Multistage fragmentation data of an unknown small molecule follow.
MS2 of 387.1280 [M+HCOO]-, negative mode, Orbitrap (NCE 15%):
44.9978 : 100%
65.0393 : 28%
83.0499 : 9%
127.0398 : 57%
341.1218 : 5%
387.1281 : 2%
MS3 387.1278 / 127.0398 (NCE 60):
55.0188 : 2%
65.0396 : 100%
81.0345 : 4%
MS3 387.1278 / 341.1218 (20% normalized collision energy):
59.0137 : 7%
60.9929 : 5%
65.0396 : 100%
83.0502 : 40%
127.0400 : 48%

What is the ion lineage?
C17H23O10-, minus C11H16O7 gives C6H7O3-
C17H23O10-, minus CH2O2 gives C16H21O8-
Formula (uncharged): C16H22O8
Can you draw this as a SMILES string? CC(=O)OC(C)C(C=CC(O)C(O)C1CC=CC(=O)O1)OC(C)=O
